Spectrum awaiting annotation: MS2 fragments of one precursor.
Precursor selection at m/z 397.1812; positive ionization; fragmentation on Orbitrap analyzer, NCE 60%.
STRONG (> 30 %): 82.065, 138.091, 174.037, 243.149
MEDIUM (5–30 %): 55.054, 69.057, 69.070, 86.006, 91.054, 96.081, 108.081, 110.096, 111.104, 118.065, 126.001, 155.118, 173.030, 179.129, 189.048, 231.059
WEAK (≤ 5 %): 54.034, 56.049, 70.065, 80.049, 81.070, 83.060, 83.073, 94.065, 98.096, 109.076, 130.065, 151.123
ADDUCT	[M+H]+
FRAGMENTS	243.149 C15H19N2O+; 174.037 C10H8NS+; 138.091 C8H12NO+; 110.096 C7H12N+; 82.065 C5H8N+
FORMULA	C20H24N6OS
GROUPS	amide; tertiary amine; benzene ring; piperidine; thiazole
SMILES	O=C(CN1CCC(Cn2ccnn2)CC1)NC(c1ccccc1)c1nccs1
